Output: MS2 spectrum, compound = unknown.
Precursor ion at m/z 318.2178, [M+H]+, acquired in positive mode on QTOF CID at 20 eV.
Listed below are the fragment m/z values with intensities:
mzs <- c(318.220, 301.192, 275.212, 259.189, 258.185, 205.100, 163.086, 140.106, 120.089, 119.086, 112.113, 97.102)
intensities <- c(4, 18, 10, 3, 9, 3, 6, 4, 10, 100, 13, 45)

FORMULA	C18H27N3O2
NAME	3-(carbamoylamino)-N-cycloheptyl-3-(3-methylphenyl)propanamide
SMILES	Cc1cccc(C(CC(=O)NC2CCCCCC2)NC(N)=O)c1
